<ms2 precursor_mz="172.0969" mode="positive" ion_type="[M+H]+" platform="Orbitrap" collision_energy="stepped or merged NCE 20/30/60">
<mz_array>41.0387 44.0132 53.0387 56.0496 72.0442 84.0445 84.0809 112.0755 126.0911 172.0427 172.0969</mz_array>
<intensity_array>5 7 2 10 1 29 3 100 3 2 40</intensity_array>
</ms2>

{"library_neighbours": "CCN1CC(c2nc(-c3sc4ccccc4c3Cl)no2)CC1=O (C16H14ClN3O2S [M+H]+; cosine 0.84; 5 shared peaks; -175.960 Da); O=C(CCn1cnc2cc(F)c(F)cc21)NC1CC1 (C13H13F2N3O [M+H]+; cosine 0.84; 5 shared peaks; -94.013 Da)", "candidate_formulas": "C8H13NO3 (+0.5 ppm)", "formula": "C8H13NO3", "fragments": "112.0755 C6H10NO+; 84.0445 C4H6NO+; 56.0496 C3H6N+; 44.0132 CH2NO+; 41.0387 C3H5+", "smiles": "CCN1C(=O)CCC1CC(=O)O"}
